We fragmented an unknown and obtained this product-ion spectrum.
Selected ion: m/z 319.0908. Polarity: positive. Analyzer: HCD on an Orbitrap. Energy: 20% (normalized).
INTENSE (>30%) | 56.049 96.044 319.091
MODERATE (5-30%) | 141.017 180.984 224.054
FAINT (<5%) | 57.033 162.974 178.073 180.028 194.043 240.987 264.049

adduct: [M+H]+
formula: C16H15FN2O2S
groups: amide; thioether; benzene ring; pyridine; aryl fluoride
smiles: O=C(CSc1ccc(F)cc1)N1CC(Oc2ccncc2)C1
